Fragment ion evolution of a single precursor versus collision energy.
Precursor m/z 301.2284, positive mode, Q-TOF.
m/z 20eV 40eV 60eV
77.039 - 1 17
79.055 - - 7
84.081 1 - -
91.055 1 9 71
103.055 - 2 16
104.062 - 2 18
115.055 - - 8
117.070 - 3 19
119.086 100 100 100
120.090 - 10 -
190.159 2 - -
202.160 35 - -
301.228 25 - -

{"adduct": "[M+H]+", "fragments": "202.160 C14H20N+, 119.086 C9H11+, 117.070 C9H9+, 104.062 C8H8+, 103.055 C8H7+, 91.055 C7H7+, 77.039 C6H5+", "formula": "C19H28N2O", "smiles": "C(=O)(NCC1CC1)C1(NCc2cccc(C)c2C)CCCC1"}
